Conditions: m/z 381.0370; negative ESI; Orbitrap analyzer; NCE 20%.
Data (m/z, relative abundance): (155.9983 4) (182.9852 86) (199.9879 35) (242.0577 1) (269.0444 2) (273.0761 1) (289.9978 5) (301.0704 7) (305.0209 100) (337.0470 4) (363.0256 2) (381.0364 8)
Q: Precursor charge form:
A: [M-H]-
Q: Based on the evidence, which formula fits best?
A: C17H15ClO8
Q: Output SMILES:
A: COC(=O)c1cc(O)cc(OC)c1Oc1c(Cl)c(C)cc(O)c1C(=O)O
